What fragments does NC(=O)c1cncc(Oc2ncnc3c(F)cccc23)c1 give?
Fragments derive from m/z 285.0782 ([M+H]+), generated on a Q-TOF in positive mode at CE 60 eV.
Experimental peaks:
major: 90.034, 100.019, 120.025, 110.041, 83.030, 148.031, 76.019, 127.030
moderate: 148.020 [C8H3FNO+], 94.029 [C5H4NO+], 138.035, 147.036 [C8H4FN2+]
